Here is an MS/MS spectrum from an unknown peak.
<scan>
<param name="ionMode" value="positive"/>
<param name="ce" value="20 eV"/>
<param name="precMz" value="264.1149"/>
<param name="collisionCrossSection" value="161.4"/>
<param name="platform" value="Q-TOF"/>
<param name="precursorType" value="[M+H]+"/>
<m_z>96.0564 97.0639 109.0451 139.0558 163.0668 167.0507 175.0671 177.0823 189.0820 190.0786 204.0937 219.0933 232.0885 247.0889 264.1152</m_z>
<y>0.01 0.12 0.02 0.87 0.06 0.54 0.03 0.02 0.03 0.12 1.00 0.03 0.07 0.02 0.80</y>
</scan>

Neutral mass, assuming [M+H]+: 264.1149 - 1.0073 = 263.1076 Da.
We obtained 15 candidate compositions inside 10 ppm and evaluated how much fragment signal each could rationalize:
C14H18NO2P +0.4 ppm, 39%
C13H14FN3O2 +2.4 ppm, 94%
C16H13N3O +6.7 ppm, 42%
No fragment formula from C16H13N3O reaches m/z 175.0671, yet C13H14FN3O2 explains it as C10H8FN2+.
Best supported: C13H14FN3O2, mass error +2.4 ppm, RDBE 8.
Formulas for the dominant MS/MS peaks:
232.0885 C12H11FN3O+, loss of methanol (CH4O)
204.0937 C11H11FN3+, loss of C2H4O2
190.0786 C10H9FN3+, loss of C3H6O2
189.0820 C11H10FN2+, loss of C2H5NO2
167.0507 C9H8FO2+, loss of C4H7N3
139.0558 C8H8FO+, loss of C5H7N3O
Fragment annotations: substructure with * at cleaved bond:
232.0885 *C(=O)C(Nc1cnn(C)c1)c1ccc(F)cc1
204.0937 *C(Nc1cnn(C)c1)c1ccc(F)cc1
190.0786 *C(Nc1cnn(*)c1)c1ccc(F)cc1
167.0507 *C(C(=O)OC)c1ccc(F)cc1
Top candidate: methyl 2-(4-fluorophenyl)-2-[(1-methyl-1H-pyrazol-4-yl)amino]acetate, C13H14FN3O2, SMILES COC(=O)C(Nc1cnn(C)c1)c1ccc(F)cc1
